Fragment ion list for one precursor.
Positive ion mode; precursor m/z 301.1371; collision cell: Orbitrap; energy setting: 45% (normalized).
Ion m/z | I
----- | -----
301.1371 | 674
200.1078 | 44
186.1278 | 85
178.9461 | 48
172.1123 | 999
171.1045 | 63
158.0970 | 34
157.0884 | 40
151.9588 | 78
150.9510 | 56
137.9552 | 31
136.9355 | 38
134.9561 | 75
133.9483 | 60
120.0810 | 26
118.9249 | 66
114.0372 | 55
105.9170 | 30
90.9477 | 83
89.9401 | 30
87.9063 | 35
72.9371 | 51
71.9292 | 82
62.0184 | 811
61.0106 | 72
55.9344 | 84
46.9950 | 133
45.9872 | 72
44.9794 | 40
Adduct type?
[M+H]+
If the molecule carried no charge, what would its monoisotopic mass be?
300.1296
Formula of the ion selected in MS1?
C17H21N2OS+
Note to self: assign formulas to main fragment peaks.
172.1123 C12H14N+; 62.0184 C2H6S+; 46.9950 CH3S+
Give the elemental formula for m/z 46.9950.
CH3S+
Lost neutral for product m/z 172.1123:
C5H7NOS
Which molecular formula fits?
C17H20N2OS
From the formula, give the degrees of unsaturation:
9
Structural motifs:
amide; thioether; benzene ring; pyridine
Compound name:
6-ETHYL-2-METHYL-4-(THIOMORPHOLINE-4-CARBONYL)QUINOLINE
Assigned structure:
CCc1ccc2nc(C)cc(C(=O)N3CCSCC3)c2c1
